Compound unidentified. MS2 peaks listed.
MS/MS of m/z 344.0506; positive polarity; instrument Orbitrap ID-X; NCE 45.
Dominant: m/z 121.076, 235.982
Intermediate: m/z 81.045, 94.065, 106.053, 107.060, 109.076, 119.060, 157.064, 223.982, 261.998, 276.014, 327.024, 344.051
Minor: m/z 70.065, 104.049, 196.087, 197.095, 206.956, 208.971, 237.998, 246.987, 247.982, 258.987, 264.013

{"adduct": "[M+H]+", "neutral_mass": "343.0433", "precursor_ion": "C15H15BrN5+", "fragments": "235.982 C9H7BrN3+; 223.982 C8H7BrN3+; 121.076 C7H9N2+", "formula": "C15H14BrN5", "rdbe": "11", "groups": "aniline nitrogen, benzene ring, imidazole, pyrimidine, aryl bromide", "name": "6-bromo-4-{3-[(1H-imidazol-1-yl)methyl]azetidin-1-yl}quinazoline", "smiles": "c1cn(CC2CN(c3ncnc4ccc(Br)cc34)C2)cn1"}
